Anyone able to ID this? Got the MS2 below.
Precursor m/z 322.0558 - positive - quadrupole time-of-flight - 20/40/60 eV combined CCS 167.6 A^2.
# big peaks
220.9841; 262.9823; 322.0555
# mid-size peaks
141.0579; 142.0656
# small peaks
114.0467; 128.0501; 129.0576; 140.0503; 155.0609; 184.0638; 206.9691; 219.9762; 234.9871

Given [M+H]+, one obtains M = 322.0558 - 1.0073 = 321.0485 Da.
Elemental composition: C14H16BrN3O, +2.6 ppm, RDBE 8.
Taking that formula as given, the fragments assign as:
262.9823 C11H8BrN2O+, loss of C3H9N
220.9841 C10H8BrN+, loss of C4H9N2O
142.0656 C10H8N+, loss of C4H9BrN2O
141.0579 C10H7N+, loss of C4H10BrN2O
Proposed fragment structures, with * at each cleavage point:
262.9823 *C(=O)NCc1cc2cccnc2cc1Br
220.9841 *Cc1cc2cccnc2cc1Br
142.0656 *Cc1cc2cccnc2cc1*
141.0579 *Cc1cc2cccnc2cc1*
Structure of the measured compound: 1-[(7-bromoquinolin-6-yl)methyl]-3-ethyl-3-methylurea, C14H16BrN3O, CCN(C)C(=O)NCc1cc2cccnc2cc1Br.
